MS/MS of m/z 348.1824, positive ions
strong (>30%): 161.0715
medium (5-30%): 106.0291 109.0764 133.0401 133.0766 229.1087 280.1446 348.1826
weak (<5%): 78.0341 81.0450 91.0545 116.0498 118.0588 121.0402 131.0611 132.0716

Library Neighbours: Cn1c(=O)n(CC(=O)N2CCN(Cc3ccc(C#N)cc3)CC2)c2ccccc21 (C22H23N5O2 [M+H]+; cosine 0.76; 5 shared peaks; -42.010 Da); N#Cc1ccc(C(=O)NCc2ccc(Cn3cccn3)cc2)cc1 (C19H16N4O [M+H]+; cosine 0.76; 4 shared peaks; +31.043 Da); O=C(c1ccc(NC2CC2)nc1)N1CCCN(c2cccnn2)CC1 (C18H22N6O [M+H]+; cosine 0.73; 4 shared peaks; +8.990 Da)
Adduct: [M+H]+
Candidate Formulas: C17H30FNOS2 (-0.5 ppm), C20H21N5O (+1.5 ppm), C14H28F3NO3S (+2.7 ppm); 40 CHNOPSFCl formulas within 10 ppm
Formula: C20H21N5O
Fragments: 161.0715 C9H9N2O+, 133.0766 C8H9N2+, 109.0764 C6H9N2+
Smiles: O=C(c1cccnc1NCCCn1cccn1)N1CCc2ccccc21
Name: 3-(2,3-dihydro-1H-indole-1-carbonyl)-N-[3-(1H-pyrazol-1-yl)propyl]pyridin-2-amine
Instrument: Bruker timsTOF Pro 2
Collision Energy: stepped 20/40/60 eV
Ccs: 185.2
